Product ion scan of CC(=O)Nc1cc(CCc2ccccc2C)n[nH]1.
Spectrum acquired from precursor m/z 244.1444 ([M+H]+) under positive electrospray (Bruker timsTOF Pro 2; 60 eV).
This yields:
strong (>30%): 80.038 [C4H4N2+] 96.056 [C4H6N3+] 97.064
medium (5-30%): 77.039 [C6H5+] 79.030 [C4H3N2+] 79.055 [C6H7+] 91.055 [C7H7+] 93.045 [C5H5N2+] 103.055 [C8H7+] 105.071 [C8H9+] 106.041 [C5H4N3+] 110.072 [C5H8N3+] 115.055 117.070 [C9H9+] 121.064
weak (<5%): 119.086 [C9H11+]
CCS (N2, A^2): 156.2
